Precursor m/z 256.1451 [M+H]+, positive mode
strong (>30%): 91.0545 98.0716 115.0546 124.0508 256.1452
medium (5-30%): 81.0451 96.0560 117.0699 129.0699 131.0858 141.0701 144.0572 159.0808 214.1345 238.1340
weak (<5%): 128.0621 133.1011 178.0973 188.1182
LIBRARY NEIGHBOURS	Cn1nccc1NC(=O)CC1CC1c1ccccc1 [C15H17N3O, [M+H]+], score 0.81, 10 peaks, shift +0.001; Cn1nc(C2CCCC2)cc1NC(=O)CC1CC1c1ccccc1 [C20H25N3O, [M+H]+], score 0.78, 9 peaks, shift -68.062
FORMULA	C15H17N3O
PRECURSOR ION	C15H18N3O+
FRAGMENTS	124.0508 C5H6N3O+, 98.0716 C4H8N3+, 91.0545 C7H7+
GROUPS	amide; benzene ring; pyrazole
NAME	N-(3-methyl-1H-pyrazol-5-yl)-2-[(1S,2R)-2-phenylcyclopropyl]acetamide
SMILES	Cc1cc(NC(=O)CC2CC2c2ccccc2)[nH]n1
INSTRUMENT	Bruker timsTOF Pro 2
COLLISION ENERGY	20/40/60 eV combined
CCS	161.6
